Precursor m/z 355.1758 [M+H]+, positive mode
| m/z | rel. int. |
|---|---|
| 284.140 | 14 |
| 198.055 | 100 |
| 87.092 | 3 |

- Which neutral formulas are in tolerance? C16H26ClF3N2O (-0.1 ppm), C19H22N4O3 (-1.9 ppm), C19H25ClF2N2 (+3.1 ppm), C14H25F3N4OS (-4.5 ppm); 28 CHNOPSFCl formulas within 5 ppm
- What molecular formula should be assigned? C19H22N4O3
- Predicted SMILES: CCNC(=O)N1CCN(C(=O)c2cnccc2Oc2ccccc2)CC1
- Which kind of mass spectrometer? Orbitrap ID-X
- Energy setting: NCE 30%
